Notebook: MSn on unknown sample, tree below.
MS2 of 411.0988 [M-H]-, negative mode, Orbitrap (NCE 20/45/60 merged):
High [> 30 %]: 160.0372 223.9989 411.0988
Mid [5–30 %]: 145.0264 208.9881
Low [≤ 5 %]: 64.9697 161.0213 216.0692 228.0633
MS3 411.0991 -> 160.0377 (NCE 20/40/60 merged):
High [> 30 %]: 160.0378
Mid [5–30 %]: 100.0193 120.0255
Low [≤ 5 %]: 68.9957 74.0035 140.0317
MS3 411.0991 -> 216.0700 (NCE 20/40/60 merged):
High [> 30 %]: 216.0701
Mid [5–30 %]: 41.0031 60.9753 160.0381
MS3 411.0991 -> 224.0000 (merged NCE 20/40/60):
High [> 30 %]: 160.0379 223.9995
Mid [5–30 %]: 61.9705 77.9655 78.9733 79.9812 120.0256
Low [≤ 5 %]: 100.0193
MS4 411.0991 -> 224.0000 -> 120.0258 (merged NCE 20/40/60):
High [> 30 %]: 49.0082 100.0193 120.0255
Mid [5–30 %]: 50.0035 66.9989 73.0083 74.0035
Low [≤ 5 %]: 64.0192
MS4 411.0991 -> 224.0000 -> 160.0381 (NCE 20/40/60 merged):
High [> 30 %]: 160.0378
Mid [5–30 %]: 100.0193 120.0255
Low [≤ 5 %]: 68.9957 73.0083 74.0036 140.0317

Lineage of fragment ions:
C19H18F3N2O3S- -(C12H13NO)-> C7H5F3NO2S-
Question: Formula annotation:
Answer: C19H19F3N2O3S
Question: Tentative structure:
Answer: c1cc(C)ccc1N1CC(CNS(=O)(=O)c2cccc(C(F)(F)F)c2)CC1=O
